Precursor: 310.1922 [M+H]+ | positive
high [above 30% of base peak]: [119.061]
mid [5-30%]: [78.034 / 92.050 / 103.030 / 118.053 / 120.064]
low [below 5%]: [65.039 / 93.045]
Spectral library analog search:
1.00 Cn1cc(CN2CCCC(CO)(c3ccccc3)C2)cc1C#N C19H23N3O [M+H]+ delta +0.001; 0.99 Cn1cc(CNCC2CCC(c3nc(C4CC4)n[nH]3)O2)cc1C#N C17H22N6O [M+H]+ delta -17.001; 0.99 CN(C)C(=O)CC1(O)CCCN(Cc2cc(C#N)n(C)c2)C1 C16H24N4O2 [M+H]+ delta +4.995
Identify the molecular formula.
C19H23N3O
Q: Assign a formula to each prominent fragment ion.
119.061 C7H7N2+, 118.053 C7H6N2+, 103.030 C6H3N2+, 93.045 C5H5N2+, 92.050 C6H6N+, 78.034 C5H4N+, 65.039 C5H5+
Structure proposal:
Cn1cc(CN2CCCC2(CO)Cc2ccccc2)cc1C#N
Identified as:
4-{[2-benzyl-2-(hydroxymethyl)pyrrolidin-1-yl]methyl}-1-methyl-1H-pyrrole-2-carbonitrile
MS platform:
Bruker timsTOF Pro 2
Collision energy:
60 eV
CCS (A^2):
180.4
